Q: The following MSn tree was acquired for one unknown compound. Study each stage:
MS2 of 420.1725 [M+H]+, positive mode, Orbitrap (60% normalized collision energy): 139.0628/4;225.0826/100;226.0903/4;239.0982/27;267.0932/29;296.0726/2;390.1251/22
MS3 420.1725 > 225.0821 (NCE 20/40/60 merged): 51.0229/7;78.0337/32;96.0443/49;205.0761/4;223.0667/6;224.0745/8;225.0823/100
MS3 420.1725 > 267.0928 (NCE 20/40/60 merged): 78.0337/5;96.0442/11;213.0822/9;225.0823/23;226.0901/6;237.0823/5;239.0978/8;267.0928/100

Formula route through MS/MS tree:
C24H23FN3O3+ -(C10H13NO3)-> C14H10FN2+
C24H23FN3O3+ -(C8H11NO2)-> C16H12FN2O+
- Molecular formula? C24H22FN3O3
- Enter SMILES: COc1ccc(OC)c(NC(=O)CCc2c(-c3ccc(F)cc3)nc3ccccn23)c1
- Library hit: N-(2,5-dimethoxyphenyl)-3-[2-(4-fluorophenyl)imidazo[1,2-a]pyridin-3-yl]propanamide
